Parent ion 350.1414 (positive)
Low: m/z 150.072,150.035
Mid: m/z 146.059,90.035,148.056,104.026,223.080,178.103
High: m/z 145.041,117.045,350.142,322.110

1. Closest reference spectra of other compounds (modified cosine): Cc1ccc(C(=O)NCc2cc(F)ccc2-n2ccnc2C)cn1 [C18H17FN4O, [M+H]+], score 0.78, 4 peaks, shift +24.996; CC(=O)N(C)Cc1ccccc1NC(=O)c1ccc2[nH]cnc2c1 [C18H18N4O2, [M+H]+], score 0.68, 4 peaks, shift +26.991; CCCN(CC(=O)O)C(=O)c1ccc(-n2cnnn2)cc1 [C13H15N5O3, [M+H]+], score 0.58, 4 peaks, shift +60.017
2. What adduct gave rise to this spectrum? [M+H]+
3. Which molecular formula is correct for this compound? C19H16FN5O
4. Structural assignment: O=C(c1ccc(-n2cnnn2)cc1)N1CC2(CCC2)c2c(F)cccc21
5. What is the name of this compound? 4'-fluoro-1'-[4-(1H-1,2,3,4-tetrazol-1-yl)benzoyl]-1',2'-dihydrospiro[cyclobutane-1,3'-indole]
6. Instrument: Bruker timsTOF Pro 2
7. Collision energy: stepped 20/40/60 eV
8. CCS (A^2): 277.9
